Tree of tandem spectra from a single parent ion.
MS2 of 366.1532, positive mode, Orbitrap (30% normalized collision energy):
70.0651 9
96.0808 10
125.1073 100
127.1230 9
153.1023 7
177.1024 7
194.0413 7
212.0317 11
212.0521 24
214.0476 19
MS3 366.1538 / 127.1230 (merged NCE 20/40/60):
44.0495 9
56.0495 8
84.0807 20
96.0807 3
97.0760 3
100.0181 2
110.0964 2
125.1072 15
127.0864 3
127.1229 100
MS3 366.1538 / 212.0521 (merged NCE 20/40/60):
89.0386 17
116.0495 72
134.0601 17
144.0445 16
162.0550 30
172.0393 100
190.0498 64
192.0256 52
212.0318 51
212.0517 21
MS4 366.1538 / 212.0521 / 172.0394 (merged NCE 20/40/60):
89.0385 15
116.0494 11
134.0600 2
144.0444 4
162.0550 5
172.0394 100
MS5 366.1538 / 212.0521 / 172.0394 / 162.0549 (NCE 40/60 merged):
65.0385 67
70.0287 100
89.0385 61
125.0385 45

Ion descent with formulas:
C17H19F3N5O+, minus C10H4F3N3O gives C7H15N2+
State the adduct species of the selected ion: [M+H]+. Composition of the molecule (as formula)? C17H18F3N5O. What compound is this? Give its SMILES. O=C(c1cn(-c2ccccc2C(F)(F)F)nn1)N1CCN2CCCC2C1.
